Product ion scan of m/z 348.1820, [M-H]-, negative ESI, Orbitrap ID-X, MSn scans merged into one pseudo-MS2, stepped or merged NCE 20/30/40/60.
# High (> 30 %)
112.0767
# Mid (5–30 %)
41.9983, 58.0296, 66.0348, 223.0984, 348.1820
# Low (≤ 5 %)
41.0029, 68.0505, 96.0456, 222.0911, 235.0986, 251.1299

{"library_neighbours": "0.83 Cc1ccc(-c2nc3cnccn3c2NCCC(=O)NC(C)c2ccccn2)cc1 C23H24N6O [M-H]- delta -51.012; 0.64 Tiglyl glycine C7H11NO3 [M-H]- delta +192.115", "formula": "C20H23N5O", "smiles": "Cc1ccc(-c2nc3cnccn3c2NCCC(=O)NCC2CC2)cc1", "name": "N-(CYCLOPROPYLMETHYL)-3-{[2-(4-METHYLPHENYL)IMIDAZO[1,2-A]PYRAZIN-3-YL]AMINO}PROPANAMIDE"}
